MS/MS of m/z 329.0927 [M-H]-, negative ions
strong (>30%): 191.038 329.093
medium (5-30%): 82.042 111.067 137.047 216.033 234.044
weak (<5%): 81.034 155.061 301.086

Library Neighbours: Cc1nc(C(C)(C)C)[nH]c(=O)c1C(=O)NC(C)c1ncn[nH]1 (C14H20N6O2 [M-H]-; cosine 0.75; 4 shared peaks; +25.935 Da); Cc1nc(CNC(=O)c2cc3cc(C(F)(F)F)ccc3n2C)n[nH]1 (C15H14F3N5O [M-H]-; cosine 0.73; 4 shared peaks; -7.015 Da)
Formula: C15H15ClN6O
Smiles: [nH]1cnnc1CCNC(=O)c1nc(-c2cccc(Cl)c2)[nH]c1C
Name: 2-(3-chlorophenyl)-5-methyl-N-[2-(4H-1,2,4-triazol-3-yl)ethyl]-1H-imidazole-4-carboxamide
Instrument: Bruker timsTOF Pro 2
Collision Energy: 20/40/60 eV combined
Ccs: 179.2
